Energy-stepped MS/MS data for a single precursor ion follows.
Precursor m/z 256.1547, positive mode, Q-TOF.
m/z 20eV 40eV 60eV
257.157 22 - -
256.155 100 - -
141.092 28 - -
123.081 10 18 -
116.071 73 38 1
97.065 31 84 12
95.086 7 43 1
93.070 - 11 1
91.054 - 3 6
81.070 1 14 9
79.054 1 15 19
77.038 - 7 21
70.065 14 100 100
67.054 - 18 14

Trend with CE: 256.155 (C13H22NO4+) dominant early, 70.065 (C4H8N+) dominant late.
adduct: [M+H]+
formula: C13H21NO4
smiles: C(=O)(O)C1CCCN1C(=O)CCC1CCCOC1
